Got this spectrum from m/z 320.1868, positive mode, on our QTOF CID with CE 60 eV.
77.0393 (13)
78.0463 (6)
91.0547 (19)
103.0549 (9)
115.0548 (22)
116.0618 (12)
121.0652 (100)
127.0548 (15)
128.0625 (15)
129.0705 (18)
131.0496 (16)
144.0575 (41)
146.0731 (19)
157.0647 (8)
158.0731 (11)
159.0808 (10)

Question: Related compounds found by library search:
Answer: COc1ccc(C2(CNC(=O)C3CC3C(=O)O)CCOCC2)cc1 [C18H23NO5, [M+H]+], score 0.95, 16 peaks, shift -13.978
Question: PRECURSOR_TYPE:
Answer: [M+H]+
Question: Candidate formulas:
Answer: C15H26FNO5 (+0.1 ppm), C11H25N7O2S (+1.5 ppm), C18H25NO4 (+3.7 ppm), C8H24ClF2N9 (-5.0 ppm), C13H23F2N5O2 (-7.7 ppm); 21 CHNOPSFCl formulas within 10 ppm
Question: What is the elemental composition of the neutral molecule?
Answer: C18H25NO4
Question: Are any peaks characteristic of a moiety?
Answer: 77.0393 = phenyl
Question: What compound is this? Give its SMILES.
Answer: COc1ccc(C2(CNC(=O)C3CCOC3)CCOCC2)cc1
